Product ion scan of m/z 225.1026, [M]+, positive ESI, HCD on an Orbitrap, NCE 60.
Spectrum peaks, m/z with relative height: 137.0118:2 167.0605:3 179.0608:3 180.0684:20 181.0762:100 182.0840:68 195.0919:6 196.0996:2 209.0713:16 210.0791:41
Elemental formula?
C14H13N2O+
What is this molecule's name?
1-methoxy-5-methylphenazin-5-ium
Write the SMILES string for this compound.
COc1cccc2c1nc1ccccc1[n+]2C
